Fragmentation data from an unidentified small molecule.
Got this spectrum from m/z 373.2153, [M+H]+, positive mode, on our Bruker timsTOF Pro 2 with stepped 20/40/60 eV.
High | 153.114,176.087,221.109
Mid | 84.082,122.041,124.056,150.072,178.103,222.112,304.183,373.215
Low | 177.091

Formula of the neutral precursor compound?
C19H25FN6O
Proposed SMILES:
O=C(NCC1CCN(c2ccc(F)cc2)C1)N1CCCC1Cn1cncn1
Name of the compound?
N-{[1-(4-fluorophenyl)pyrrolidin-3-yl]methyl}-2-[(1H-1,2,4-triazol-1-yl)methyl]pyrrolidine-1-carboxamide
